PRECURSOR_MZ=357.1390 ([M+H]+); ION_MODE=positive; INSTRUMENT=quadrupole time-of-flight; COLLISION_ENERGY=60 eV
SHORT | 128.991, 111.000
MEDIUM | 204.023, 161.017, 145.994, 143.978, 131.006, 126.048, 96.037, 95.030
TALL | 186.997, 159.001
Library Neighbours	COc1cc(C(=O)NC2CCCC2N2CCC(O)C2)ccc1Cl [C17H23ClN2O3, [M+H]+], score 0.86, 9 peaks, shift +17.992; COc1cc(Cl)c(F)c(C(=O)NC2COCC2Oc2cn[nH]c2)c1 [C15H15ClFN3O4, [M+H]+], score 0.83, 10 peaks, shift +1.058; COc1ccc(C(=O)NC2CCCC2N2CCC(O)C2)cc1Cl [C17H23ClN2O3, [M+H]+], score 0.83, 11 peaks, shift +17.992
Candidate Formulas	C12H26Cl2N6S (+0.1 ppm), C19H26Cl2O2 (+2.1 ppm), C17H22ClFN2O3 (+4.0 ppm), C22H22ClFO (-7.3 ppm); 84 CHNOPSFCl formulas within 10 ppm
Formula	C17H22ClFN2O3
Precursor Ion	C17H23ClFN2O3+
Fragments	186.997 C8H5ClFO2+; 159.001 C7H5ClFO+; 145.994 C6H4ClFO+; 131.006 C6H5ClF+; 95.030 C6H4F+
Smiles	c1(Cl)cc(OC)cc(C(=O)NC2CCCC2N2CCC(O)C2)c1F
Name	3-chloro-2-fluoro-N-[(1R,2S)-2-(3-hydroxypyrrolidin-1-yl)cyclopentyl]-5-methoxybenzamide
